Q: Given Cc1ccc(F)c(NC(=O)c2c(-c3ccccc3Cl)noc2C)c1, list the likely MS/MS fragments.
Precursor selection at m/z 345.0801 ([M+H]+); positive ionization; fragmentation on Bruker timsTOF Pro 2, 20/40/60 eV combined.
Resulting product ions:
111.000: 0.08; 123.000: 0.08; 150.011: 0.28; 178.006: 1.00; 220.017: 0.11; 345.081: 0.18
